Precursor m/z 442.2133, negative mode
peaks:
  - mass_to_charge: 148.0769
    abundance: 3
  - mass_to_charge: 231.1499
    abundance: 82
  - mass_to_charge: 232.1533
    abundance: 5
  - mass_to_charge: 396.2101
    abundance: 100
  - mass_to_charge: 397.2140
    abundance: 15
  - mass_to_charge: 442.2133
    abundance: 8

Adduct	[M+HCOO]-
Candidate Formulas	C15H32FN5O4S (-2.0 ppm), C23H28FN3O2 (-3.7 ppm), C18H31F4N3S (-6.0 ppm), C18H36FNO3S2 (+7.6 ppm); 56 CHNOPSFCl formulas within 10 ppm
Formula	C23H28FN3O2
Fragments	396.2101 C23H27FN3O2-, 231.1499 C14H19N2O-
Smiles	O=C(CCc1ccccc1)N1CCCN(C(=O)NCCc2ccc(F)cc2)CC1
Instrument	Bruker timsTOF Pro 2
Collision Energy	20 eV
Ccs	206.8
